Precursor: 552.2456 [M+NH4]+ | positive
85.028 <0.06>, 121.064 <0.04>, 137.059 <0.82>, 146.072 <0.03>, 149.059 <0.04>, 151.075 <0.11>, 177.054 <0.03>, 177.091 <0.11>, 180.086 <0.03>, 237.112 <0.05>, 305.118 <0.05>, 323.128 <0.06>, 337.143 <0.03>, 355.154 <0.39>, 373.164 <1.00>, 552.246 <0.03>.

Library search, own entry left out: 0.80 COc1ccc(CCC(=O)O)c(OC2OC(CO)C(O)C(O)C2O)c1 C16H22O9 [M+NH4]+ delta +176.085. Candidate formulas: C13H31F5N10O5S (-0.4 ppm), C39H31Cl (+0.6 ppm), C27H34O11 (+3.1 ppm); 213 CHNOPSFCl formulas within 5 ppm. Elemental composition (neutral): C27H34O11. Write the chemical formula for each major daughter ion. 373.164 C21H25O6+, 355.154 C21H23O5+, 137.059 C8H9O2+. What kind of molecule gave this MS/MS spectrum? Lignan glycosides. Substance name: Styraxlignolide f. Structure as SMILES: COc1ccc(CC2C(=O)OCC2Cc2ccc(OC3OC(CO)C(O)C(O)C3O)c(OC)c2)cc1OC. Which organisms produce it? Styrax japonicus. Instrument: Orbitrap ID-X. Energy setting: merged NCE 15/20/60.
